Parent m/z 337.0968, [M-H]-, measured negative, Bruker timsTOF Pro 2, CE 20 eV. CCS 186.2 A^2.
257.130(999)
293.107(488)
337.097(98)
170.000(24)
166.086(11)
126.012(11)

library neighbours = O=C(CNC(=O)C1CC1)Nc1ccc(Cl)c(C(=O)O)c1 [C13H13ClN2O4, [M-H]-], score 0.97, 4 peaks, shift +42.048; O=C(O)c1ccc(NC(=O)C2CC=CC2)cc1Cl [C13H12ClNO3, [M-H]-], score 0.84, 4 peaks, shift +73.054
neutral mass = 338.1033
formula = C16H19ClN2O4
groups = carboxylic acid, amide, benzene ring, aryl chloride
smiles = CC(NC(=O)C1CCCC1)C(=O)Nc1ccc(Cl)c(C(=O)O)c1
